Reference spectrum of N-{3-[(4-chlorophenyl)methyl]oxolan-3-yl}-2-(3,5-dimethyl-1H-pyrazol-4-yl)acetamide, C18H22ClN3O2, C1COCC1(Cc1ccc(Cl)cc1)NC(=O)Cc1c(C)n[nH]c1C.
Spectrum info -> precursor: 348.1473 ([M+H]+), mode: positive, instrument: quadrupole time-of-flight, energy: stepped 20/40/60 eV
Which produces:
above 30% of base peak: 109.077 [C6H9N2+], 125.016 [C7H6Cl+], 348.148 [C18H23ClN3O2+]
5-30%: 137.072, 154.098 [C7H12N3O+], 177.047 [C11H10Cl+]
below 5%: 142.078 [C11H10+], 212.084 [C11H15ClNO+]
CCS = 176.0
